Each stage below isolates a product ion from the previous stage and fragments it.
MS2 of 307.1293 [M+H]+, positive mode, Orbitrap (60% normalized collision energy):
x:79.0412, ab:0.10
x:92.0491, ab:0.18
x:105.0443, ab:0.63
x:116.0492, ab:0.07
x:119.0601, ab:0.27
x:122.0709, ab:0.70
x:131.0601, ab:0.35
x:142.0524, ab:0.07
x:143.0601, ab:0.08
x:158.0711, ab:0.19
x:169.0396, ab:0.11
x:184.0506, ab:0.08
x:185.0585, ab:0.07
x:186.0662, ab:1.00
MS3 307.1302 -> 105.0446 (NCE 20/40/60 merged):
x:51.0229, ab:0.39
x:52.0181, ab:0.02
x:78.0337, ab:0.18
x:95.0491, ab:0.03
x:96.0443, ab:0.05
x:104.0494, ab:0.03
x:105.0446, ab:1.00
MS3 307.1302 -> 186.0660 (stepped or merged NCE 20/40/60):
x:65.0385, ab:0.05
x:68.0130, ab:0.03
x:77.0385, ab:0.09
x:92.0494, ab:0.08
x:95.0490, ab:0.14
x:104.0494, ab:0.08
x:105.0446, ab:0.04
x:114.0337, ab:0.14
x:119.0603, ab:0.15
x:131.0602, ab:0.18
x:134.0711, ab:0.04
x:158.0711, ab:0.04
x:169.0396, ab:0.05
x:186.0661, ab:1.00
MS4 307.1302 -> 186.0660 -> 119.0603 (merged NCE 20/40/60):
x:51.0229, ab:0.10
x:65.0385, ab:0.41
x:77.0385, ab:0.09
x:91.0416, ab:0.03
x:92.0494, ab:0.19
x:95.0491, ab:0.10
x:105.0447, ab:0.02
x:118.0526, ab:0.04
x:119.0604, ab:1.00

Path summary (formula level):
C16H15N6O+ -(C10H10N4O)-> C6H5N2+
C16H15N6O+ -(C6H7N3)-> C10H8N3O+
Formula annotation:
C16H14N6O
What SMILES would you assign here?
c1cncc(C=NNC(=O)c2cnn(-c3ccccc3)c2N)c1
